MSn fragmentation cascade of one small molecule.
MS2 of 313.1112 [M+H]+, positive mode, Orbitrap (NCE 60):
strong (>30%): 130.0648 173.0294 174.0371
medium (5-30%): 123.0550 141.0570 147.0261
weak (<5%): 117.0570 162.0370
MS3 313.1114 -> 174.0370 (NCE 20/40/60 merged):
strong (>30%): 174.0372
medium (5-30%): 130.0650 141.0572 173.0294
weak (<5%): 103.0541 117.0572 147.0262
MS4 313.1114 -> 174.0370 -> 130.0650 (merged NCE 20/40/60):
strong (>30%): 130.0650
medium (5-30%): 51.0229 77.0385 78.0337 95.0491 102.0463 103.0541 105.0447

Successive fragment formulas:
C16H17N4OS+ -(C6H9N3O)-> C10H8NS+ -(CS)-> C9H8N+
{"formula": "C16H16N4OS", "smiles": "Cc1cc(C(=O)NCc2cccnc2-c2ccsc2)n(C)n1"}
